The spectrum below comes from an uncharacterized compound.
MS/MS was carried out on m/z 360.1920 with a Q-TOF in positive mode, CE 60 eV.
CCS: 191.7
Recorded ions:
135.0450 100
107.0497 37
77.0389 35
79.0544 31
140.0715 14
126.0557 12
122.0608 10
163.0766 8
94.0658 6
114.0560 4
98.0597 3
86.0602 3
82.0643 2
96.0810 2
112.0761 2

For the [M+H]+ case the neutral comes to 360.1920 - 1.0073 = 359.1847 Da.
Mass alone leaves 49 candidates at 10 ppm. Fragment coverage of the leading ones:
C19H25N3O4 +0.6 ppm, 98%
C12H25N9O2S -1.3 ppm, 98%
C16H26FN3O5 -2.6 ppm, 98%
C14H26ClN7O2 +3.0 ppm, 98%
Candidate C19H25N3O4 preferred (+0.6 ppm, RDBE 9); candidates such as C12H25N9O2S achieve the same coverage only with more heteroatom kinds.
The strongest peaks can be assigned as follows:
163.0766 C10H11O2+, loss of C9H15N3O2
140.0715 C7H10NO2+, loss of C12H16N2O2
135.0450 C8H7O2+, loss of C11H19N3O2
126.0557 C6H8NO2+, loss of C13H18N2O2
122.0608 C7H8NO+, loss of C12H18N2O3
107.0497 C7H7O+, loss of C12H19N3O3
94.0658 C6H8N+, loss of C13H18N2O4
79.0544 C6H7+, loss of C13H19N3O4
77.0389 C6H5+, loss of C13H21N3O4; phenyl
Assign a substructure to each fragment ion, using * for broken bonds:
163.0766 *C(=O)c1ccc(OCC)c(C)c1
135.0450 *Oc1ccc(C(*)=O)cc1C
126.0557 *CC(CC(*)=O)C(=O)NC
107.0497 *Oc1ccc(*)cc1C
Match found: C19H25N3O4 / CCOc1ccc(C(=O)N2CC(N3CC(C(=O)NC)CC3=O)C2)cc1C
